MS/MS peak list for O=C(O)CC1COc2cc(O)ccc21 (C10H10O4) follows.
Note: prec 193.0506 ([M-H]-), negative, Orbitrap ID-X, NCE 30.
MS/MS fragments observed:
41.0028;2  65.0390;4  105.0703;23  107.0496;6  149.0600;100
